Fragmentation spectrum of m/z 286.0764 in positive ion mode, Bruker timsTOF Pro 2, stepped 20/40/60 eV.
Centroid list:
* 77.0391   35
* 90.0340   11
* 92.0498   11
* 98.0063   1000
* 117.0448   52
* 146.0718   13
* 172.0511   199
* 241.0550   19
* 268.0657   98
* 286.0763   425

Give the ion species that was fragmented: [M+H]+. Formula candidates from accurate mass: C8H15NO10 (-1.7 ppm), C13H11N5OS (+2.4 ppm), C10H9F6N3 (-3.3 ppm), C11H13FN3O3P (+4.4 ppm), C10H15N5OS2 (-9.4 ppm); 34 CHNOPSFCl formulas within 10 ppm. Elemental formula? C13H11N5OS. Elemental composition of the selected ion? C13H12N5OS+. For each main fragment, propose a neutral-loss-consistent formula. 268.0657 C13H10N5S+; 172.0511 C9H6N3O+; 98.0063 C4H4NS+. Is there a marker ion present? 77.0391 = phenyl. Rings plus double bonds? 11. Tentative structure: O=C(NCc1nccs1)c1ncn(-c2ccccc2)n1.
